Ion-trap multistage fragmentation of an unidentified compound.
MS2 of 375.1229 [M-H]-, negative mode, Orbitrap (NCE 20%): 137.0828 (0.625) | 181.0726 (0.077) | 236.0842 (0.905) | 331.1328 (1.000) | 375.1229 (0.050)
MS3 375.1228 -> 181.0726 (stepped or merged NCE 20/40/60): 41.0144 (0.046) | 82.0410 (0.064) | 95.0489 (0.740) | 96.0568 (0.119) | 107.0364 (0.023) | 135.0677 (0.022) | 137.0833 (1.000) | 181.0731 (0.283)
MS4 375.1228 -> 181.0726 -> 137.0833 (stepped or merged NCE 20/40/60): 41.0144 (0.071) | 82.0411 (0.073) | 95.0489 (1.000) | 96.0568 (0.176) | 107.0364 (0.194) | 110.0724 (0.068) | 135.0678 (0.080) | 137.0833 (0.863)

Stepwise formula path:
C18H20ClN4O3- -(C11H11ClO)-> C7H9N4O2- -(CO2)-> C6H9N4-
formula	C18H21ClN4O3
smiles	Cc1nnc2n1CC(C(=O)O)N(C(=O)CC(C)Cc1ccc(Cl)cc1)C2
